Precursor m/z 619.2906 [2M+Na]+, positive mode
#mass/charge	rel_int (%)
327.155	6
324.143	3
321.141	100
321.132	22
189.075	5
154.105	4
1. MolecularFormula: C15H20F2N2O2
2. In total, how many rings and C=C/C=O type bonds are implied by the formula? 6
3. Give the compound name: 1-{[4-(difluoromethyl)phenyl]methyl}-3-(2,2-dimethyloxolan-3-yl)urea
4. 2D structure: CC1(C)OCCC1NC(=O)NCc1ccc(C(F)F)cc1
5. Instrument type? Bruker timsTOF Pro 2
6. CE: 40 eV
7. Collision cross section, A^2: 235.6
